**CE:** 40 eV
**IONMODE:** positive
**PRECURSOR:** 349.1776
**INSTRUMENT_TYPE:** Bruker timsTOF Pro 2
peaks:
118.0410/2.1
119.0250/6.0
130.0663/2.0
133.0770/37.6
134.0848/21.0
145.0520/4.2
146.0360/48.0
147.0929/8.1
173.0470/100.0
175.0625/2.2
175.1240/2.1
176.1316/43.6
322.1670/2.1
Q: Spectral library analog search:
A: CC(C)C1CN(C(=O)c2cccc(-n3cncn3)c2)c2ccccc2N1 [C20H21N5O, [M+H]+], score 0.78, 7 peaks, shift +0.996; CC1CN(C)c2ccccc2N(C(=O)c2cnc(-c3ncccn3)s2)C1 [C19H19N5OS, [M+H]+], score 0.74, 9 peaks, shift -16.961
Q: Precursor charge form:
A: [M+H]+
Q: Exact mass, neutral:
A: 348.1699
Q: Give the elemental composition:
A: C19H20N6O
Q: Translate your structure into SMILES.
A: C(=O)(c1ccc(-n2cncn2)nc1)N1CC(C)CN(C)c2ccccc21
